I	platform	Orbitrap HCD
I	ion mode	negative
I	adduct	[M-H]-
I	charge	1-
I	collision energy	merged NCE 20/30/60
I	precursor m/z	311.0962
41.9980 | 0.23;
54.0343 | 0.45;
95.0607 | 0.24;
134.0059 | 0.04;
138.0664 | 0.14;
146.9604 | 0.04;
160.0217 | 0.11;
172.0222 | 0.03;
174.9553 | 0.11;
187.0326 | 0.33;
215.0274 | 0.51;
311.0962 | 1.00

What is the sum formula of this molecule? C16H16N4OS. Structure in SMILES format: Cc1cc(C(=O)NCc2cccnc2-c2ccsc2)n(C)n1.
